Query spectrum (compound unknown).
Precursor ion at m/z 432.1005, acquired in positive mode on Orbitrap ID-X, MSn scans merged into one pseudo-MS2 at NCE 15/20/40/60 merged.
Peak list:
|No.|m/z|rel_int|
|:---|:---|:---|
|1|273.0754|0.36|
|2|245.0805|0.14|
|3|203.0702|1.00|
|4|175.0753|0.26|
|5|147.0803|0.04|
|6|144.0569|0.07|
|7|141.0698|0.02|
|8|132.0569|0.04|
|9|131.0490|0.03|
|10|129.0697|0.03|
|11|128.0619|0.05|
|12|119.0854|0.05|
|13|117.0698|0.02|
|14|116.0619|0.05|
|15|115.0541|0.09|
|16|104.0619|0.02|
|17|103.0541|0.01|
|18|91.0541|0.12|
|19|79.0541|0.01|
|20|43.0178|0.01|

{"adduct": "[M+H]+", "neutral_mass": "431.0936", "precursor_ion": "C22H20ClFNO5+", "fragments": "273.0754 C15H13O5+; 203.0702 C12H11O3+; 175.0753 C11H11O2+", "diagnostic_ions": "91.0541 = benzyl/tropylium", "formula": "C22H19ClFNO5", "rdbe": "13", "groups": "ester; amide; benzene ring; aryl fluoride; aryl chloride", "smiles": "CC(=O)Oc1cc(C)cc2oc(=O)c(CC(=O)NCc3c(F)cccc3Cl)c(C)c12"}
